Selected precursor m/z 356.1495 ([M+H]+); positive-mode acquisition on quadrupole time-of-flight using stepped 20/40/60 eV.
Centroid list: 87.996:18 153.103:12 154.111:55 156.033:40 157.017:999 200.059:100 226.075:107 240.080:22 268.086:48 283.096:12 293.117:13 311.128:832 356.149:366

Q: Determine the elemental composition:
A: C15H22ClN5O3
Q: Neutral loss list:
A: CH3NO (formamide (or NH3 + CO)) to 311.128
Q: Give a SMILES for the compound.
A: Cc1c(Cl)c(C(=O)N2CCN(C3(C(N)=O)CCOC3)CC2)nn1C
Q: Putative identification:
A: 3-[4-(4-chloro-1,5-dimethyl-1H-pyrazole-3-carbonyl)piperazin-1-yl]oxolane-3-carboxamide
